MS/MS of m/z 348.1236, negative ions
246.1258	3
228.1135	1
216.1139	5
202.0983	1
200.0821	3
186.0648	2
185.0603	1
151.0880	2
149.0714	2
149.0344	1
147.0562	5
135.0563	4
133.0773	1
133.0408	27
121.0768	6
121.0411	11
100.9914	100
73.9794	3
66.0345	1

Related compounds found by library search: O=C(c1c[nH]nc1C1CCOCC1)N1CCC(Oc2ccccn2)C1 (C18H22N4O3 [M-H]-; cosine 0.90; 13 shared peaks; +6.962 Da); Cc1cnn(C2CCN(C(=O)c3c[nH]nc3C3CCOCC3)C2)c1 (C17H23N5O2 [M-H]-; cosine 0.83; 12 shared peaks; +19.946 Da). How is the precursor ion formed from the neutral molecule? [M-H]-. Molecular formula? C16H20ClN5O2. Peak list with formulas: 147.0562 C8H7N2O-; 133.0408 C7H5N2O-; 121.0768 C7H9N2-; 121.0411 C6H5N2O-; 100.9914 C3H2ClN2-. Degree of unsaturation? 9. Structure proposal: O=C(c1c[nH]nc1C1CCOCC1)N1CCC(n2cc(Cl)cn2)C1. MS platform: Bruker timsTOF Pro 2. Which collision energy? 60 eV. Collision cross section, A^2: 185.1.
